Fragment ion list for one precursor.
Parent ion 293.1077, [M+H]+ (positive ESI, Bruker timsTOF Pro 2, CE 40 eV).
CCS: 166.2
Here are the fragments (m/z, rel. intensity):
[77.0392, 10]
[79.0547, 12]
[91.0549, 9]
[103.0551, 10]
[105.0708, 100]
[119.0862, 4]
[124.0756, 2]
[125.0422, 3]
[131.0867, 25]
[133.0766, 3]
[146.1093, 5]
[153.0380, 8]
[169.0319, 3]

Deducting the [M+H]+ adduct from the precursor gives 293.1077 - 1.0073 = 292.1004 Da.
Mass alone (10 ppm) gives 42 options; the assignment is C13H16N4O2S, error +3.5 ppm, RDBE 8.
Given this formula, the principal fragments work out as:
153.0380 C8H9OS+, loss of C5H8N4O
105.0708 C8H9+, loss of C5H8N4O2S
103.0551 C8H7+, loss of C5H10N4O2S
91.0549 C7H7+, loss of C6H10N4O2S
77.0392 C6H5+, loss of C7H12N4O2S; phenyl
Identified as Cc1ccc(S(=O)(=O)Cc2nnnn2C2CC2)cc1C (molecular formula C13H16N4O2S).
